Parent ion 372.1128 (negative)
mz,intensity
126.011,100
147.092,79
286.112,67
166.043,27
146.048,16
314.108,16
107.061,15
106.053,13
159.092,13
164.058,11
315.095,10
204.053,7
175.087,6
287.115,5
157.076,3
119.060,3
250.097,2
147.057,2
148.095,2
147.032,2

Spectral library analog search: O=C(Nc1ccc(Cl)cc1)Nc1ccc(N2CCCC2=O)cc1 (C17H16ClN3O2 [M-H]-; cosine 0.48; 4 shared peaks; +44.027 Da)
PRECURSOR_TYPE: [M-H]-
Molecular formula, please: C19H20ClN3O3
Main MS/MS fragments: 314.108 C17H17ClN3O-, 286.112 C16H17ClN3-, 166.043 C9H9ClN-, 159.092 C10H11N2-, 147.092 C9H11N2-, 126.011 C6H5ClN-, 107.061 C6H7N2-, 106.053 C6H6N2-
DBE: 11
What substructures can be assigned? amide; lactam; alcohol; aniline nitrogen; benzene ring; aryl chloride
Compound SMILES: O=C(CO)Nc1cccc(NC2CCCN(c3ccccc3Cl)C2=O)c1
MS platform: Bruker timsTOF Pro 2
Which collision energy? 40 eV
CCS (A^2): 201.2
